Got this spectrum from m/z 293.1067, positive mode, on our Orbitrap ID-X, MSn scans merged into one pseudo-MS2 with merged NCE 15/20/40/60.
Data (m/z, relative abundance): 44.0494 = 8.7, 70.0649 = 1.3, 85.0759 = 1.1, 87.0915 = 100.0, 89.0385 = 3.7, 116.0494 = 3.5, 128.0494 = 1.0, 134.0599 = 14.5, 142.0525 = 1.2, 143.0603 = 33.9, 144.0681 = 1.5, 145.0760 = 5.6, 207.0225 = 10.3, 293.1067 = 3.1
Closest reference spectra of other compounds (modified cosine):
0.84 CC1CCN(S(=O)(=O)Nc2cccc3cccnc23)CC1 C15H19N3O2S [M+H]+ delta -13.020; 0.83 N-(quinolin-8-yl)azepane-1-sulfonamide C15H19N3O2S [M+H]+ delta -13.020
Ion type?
[M+H]+
Possible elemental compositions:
C13H16N4O2S (+0.1 ppm), C7H15F3N4O5 (-0.1 ppm), C8H17ClN8S (+3.0 ppm), C8H16F4N4OS (+4.5 ppm); 21 CHNOPSFCl formulas within 5 ppm
Composition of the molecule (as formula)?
C13H16N4O2S
Structural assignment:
O=S(=O)(Nc1cccc2cccnc12)N1CCNCC1
